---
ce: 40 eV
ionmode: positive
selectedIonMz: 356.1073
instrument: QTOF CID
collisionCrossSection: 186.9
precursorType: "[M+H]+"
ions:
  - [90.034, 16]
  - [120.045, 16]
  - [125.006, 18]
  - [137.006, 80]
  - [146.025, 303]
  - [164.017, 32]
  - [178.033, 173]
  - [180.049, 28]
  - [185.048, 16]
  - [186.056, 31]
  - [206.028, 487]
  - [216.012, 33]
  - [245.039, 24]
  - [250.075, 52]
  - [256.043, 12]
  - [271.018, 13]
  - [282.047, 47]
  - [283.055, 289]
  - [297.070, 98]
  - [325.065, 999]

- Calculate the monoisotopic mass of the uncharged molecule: 355.0991
- PRECURSOR_FORMULA: C18H18N3O3S+
- Determine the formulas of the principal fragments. 325.065 C17H13N2O3S+, 283.055 C15H11N2O2S+, 206.028 C10H8NO2S+, 178.033 C9H8NOS+, 146.025 C8H4NO2+
- The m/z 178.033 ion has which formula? C9H8NOS+
- Which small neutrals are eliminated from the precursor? CH5N (methylamine) to 325.065
- What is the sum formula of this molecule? C18H17N3O3S
- What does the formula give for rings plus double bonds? 12
- Identify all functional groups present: amide, benzene ring, furan, thiazole
- Elucidated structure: CNC(=O)c1ccccc1NC(=O)c1sc(-c2ccc(C)o2)nc1C
